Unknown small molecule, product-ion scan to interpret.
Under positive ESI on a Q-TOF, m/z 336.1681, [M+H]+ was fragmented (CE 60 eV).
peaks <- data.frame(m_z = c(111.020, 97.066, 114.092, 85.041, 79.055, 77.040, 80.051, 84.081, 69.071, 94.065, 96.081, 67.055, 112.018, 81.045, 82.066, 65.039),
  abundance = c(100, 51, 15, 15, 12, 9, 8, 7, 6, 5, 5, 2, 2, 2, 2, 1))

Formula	C15H21N5O4
Groups	urea
Smiles	CC(C)c1noc(C(NC(=O)Nc2ccon2)C2CCOCC2)n1
